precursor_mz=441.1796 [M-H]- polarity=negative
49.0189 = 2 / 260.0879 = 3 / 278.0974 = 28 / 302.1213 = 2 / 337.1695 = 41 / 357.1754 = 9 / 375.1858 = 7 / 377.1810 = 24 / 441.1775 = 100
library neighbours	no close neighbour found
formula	C25H25F3N2O2
precursor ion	C25H24F3N2O2-
fragments	260.0879 C18H11FN-
class	Alkaloids and derivatives / Harmala alkaloids
smiles	CC1Cc2c([nH]c3ccccc23)C(c2c(F)cc(C=CC(=O)O)cc2F)N1CC(C)(C)F
instrument	Orbitrap ID-X
collision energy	NCE 20%
